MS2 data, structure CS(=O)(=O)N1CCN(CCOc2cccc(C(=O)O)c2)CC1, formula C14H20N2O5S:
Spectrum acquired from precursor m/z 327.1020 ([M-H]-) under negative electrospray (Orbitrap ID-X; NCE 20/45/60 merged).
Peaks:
strong (>30%): 63.962 78.986 327.102
medium (5-30%): 93.034
weak (<5%): 76.970 120.012 249.124
